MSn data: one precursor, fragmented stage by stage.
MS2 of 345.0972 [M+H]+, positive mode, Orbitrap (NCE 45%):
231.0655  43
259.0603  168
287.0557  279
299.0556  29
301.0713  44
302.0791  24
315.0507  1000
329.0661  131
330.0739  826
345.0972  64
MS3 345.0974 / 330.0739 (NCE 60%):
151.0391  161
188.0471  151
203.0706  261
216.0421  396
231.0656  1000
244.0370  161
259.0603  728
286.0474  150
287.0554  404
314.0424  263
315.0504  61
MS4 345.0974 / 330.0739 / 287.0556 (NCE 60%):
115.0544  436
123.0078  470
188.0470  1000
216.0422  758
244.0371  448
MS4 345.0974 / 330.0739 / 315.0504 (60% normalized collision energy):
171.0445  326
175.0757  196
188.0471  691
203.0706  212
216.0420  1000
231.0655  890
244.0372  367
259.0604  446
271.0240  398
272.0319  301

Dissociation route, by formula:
C18H17O7+, minus CH3 gives C17H14O7+, minus C2H3O gives C15H11O6+
C18H17O7+, minus CH3 gives C17H14O7+, minus CH3 gives C16H11O7+
{"formula": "C18H16O7", "class": "Flavonoids / O-methylated flavonoids", "np_class": "Shikimates and Phenylpropanoids; Flavonoids", "smiles": "O(C)c1c(-c2ccc(O)c(OC)c2)oc2cc(OC)cc(O)c2c1=O", "name": "Pachypodol", "reported_from": "Pogostemon cablin, Physalis coztomatl and 30 more"}
